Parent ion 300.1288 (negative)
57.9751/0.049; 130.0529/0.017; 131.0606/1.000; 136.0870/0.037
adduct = [M-H]-
neutral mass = 301.1361
formula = C15H19N5S
fragments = 57.9751 CNS-
groups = aniline nitrogen; benzene ring
smiles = Cc1ccc(NC(=S)NN(C)c2nc(C)cnc2C)cc1
instrument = Orbitrap ID-X
collision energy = 60% (normalized)
